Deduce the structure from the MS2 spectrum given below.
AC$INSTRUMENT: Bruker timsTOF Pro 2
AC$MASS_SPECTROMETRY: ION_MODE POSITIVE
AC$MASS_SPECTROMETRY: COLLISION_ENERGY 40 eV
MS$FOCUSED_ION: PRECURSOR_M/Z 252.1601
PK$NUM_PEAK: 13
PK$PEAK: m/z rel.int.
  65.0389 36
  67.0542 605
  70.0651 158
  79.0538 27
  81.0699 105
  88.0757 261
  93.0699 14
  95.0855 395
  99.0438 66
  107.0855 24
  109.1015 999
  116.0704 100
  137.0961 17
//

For [M+H]+ the neutral molecule weighs 252.1601 - 1.0073 = 251.1528.
10 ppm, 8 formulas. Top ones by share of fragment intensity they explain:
C14H21NO3 +2.7 ppm, 100%
C12H23F2NS +3.6 ppm, 81%
C8H22N5O2P +6.8 ppm, 96%
C12H18FN5 -7.2 ppm, 94%
C7H18FN7O2 +8.8 ppm, 62%
Scoring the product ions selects C14H21NO3 (mass error +2.7 ppm, RDBE 5).
Assign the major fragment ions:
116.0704 C5H10NO2+, loss of C9H12O
109.1015 C8H13+, loss of C6H9NO3
99.0438 C5H7O2+, loss of C9H15NO
95.0855 C7H11+, loss of C7H11NO3
88.0757 C4H10NO+, loss of C10H12O2
81.0699 C6H9+, loss of C8H13NO3
70.0651 C4H8N+, loss of C10H14O3
67.0542 C5H7+, loss of C9H15NO3
65.0389 C5H5+, loss of C9H17NO3
Fragment-to-structure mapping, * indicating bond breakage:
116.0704 *NC1(C)CCOC1=O
109.1015 *CC1CC2CCC1C2
99.0438 *C1(C)CCOC1=O
95.0855 *C1CC2CCC1C2
Answer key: 2-{bicyclo[2.2.1]heptan-2-yl}-N-(3-methyl-2-oxooxolan-3-yl)acetamide (C14H21NO3); SMILES CC1(NC(=O)CC2CC3CCC2C3)CCOC1=O
